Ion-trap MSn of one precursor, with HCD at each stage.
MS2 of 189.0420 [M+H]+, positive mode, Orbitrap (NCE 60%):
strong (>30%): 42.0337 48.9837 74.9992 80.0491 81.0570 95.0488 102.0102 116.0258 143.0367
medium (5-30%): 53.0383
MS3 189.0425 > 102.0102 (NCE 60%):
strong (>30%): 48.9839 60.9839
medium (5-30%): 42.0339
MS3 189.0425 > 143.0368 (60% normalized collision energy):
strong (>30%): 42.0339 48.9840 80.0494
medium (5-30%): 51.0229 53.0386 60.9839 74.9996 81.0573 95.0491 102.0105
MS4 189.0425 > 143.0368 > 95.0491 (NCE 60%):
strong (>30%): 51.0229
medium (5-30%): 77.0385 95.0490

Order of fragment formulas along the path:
C7H10ClN2O2+ -(CH2O2)-> C6H8ClN2+
formula: C7H9ClN2O2
smiles: Cc1nn(CC(=O)O)c(C)c1Cl
